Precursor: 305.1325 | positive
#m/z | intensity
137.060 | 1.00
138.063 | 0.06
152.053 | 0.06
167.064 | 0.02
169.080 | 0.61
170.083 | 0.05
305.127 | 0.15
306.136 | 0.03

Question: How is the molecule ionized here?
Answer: [M+H]+
Question: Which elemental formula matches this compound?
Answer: C16H20N2O2S
Question: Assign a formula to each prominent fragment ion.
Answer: 169.080 C8H13N2S+, 152.053 C8H10NS+, 137.060 C8H9O2+
Question: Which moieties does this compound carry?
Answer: phenol; methoxy; tertiary amine; benzene ring; pyrrolidine; thiazole
Question: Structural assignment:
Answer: COc1cc(CN2CCCC2c2csc(C)n2)ccc1O
Question: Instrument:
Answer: Bruker timsTOF Pro 2
Question: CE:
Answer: 20 eV
Question: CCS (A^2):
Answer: 171.4
